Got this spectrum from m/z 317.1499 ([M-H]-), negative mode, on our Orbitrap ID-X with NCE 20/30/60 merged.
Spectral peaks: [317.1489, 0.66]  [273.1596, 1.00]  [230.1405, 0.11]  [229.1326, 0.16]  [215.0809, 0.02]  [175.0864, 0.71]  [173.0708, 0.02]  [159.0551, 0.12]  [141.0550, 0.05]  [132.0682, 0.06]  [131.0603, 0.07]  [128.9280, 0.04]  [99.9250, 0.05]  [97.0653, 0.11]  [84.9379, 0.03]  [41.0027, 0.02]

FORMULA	C17H22N2O4
CLASS	Organoheterocyclic compounds / Indoles and derivatives
GROUPS	carboxylic acid, amide, benzene ring
SMILES	CC(=O)N1CCc2cc(NC(=O)CC(C)(C)CC(=O)O)ccc21
